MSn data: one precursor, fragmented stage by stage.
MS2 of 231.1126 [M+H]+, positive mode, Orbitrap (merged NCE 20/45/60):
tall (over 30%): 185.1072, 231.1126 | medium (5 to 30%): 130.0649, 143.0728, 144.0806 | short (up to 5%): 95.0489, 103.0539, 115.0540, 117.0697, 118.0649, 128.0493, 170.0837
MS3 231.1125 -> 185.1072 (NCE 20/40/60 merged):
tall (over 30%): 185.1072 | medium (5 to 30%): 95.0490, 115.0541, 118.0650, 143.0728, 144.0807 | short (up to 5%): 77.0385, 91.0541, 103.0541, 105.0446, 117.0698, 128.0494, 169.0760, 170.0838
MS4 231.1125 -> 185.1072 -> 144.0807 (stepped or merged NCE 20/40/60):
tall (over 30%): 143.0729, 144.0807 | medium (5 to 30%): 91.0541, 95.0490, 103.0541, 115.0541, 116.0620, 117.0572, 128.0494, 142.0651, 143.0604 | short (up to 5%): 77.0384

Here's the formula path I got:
C13H15N2O2+ -(CH2O2)-> C12H13N2+ -(C2H3N)-> C10H10N+
{"formula": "C13H14N2O2", "smiles": "Cc1nn(-c2ccccc2)c(C)c1CC(=O)O"}
